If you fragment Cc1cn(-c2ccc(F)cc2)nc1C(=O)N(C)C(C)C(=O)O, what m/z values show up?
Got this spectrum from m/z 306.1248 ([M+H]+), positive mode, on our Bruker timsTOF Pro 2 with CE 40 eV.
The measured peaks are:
+++, > 30 %: 203.0624
++, 5–30 %: 122.0405 146.0407 148.0562
+, ≤ 5 %: 95.0295 135.0481 155.0606 160.0438 175.0669
